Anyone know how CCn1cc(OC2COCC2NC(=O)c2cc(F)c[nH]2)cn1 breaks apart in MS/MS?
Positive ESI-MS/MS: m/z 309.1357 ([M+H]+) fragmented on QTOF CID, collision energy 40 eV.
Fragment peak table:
strong (>30%): 112.020 [C5H3FNO+] 113.071 [C5H9N2O+] 125.071 [C6H9N2O+] 198.124 [C9H16N3O2+]
medium (5-30%): 84.025 [C4H3FN+] 85.040 [C3H5N2O+] 86.061 [C4H8NO+] 97.040 [C4H5N2O+] 111.056 114.055 [C5H8NO2+] 139.087 [C7H11N2O+] 151.087 155.082 [C7H11N2O2+] 169.098 181.078 [C9H10FN2O+] 181.097 [C9H13N2O2+]
